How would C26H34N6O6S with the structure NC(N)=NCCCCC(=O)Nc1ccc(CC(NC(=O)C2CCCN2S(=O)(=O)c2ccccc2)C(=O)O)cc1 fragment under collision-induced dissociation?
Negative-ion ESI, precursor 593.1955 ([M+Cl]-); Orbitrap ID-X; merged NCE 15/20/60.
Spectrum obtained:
m/z 63.962, Int. 10 = O2S- / m/z 93.034, Int. 3 / m/z 98.061, Int. 3 = C5H8NO- / m/z 106.066, Int. 3 = C7H8N- / m/z 118.066, Int. 11 = C8H8N- / m/z 141.001, Int. 62 = C6H5O2S- / m/z 162.056, Int. 10 = C9H8NO2- / m/z 182.028, Int. 24 / m/z 205.135, Int. 4 = C12H17N2O- / m/z 217.133, Int. 3 / m/z 230.129, Int. 4 / m/z 329.197, Int. 4 / m/z 547.056, Int. 3 / m/z 547.135, Int. 4 / m/z 557.217, Int. 100 = C26H33N6O6S-
